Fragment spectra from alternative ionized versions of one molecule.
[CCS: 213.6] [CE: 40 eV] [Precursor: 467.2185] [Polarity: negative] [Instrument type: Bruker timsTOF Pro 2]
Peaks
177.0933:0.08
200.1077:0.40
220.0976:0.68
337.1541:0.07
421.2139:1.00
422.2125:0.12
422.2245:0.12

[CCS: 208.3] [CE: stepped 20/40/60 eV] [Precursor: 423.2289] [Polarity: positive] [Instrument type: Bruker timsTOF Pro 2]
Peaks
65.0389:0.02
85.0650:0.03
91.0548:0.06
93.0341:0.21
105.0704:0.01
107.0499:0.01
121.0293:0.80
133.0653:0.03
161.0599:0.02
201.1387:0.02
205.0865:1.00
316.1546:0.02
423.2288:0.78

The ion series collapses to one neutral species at 422.2203 from 467.2185 as [M+HCOO]-; 422.2216 from 423.2289 as [M+H]+.
{"formula": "C25H30N2O4", "fragments": "from the [M+H]+ precursor, 205.0865 C12H13O3+; 121.0293 C7H5O2+; 93.0341 C6H5O+; 91.0548 C7H7+; 85.0650 C5H9O+", "smiles": "O=C(NCc1ccccc1)C1CCN(C(=O)c2cccc(OCC3CCCO3)c2)CC1"}
